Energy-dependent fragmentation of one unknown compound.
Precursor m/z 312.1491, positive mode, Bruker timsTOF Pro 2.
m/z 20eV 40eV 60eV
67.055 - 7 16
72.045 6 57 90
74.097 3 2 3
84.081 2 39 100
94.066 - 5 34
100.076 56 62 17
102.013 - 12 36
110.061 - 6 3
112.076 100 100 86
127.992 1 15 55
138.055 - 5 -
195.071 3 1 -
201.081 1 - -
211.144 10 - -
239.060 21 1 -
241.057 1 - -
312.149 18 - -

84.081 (C5H10N+) becomes the base peak at high energy, while 112.076 (C6H10NO+) holds that role at low energy.
ADDUCT	[M+H]+
FORMULA	C13H21N5O2S
SMILES	CCN(CC)C(=O)N1CCC(C(=O)Nc2nncs2)CC1
